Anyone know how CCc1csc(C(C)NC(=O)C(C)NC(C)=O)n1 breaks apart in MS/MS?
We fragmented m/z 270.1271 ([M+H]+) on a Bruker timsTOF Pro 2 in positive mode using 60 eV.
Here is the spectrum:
TALL (over 30%) at m/z 125.0301 [C6H7NS+] 140.0532 [C7H10NS+].
MEDIUM (5 to 30%) at m/z 70.9956 72.0035 87.0265 85.0111 127.0262 114.0377 [C5H8NS+].
SHORT (up to 5%) at m/z 99.0133 [C4H5NS+] 110.0066 [C5H4NS+].
